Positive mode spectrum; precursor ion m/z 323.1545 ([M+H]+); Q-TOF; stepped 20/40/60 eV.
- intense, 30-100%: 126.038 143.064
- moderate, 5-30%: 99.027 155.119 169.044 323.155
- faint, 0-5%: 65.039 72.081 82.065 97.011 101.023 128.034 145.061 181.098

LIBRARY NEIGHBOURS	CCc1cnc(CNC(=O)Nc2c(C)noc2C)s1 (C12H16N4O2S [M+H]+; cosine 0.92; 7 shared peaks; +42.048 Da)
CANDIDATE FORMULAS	C15H22N4O2S (+2.7 ppm), C14H27ClN2O2S (-3.0 ppm), C14H24ClFN2O3 (+4.0 ppm), C9H22ClF3N6O (-7.3 ppm); 39 CHNOPSFCl formulas within 10 ppm
FORMULA	C15H22N4O2S
SMILES	C1(CNC(=O)NCc2ncc(CC)s2)CC(=O)N(C2CC2)C1
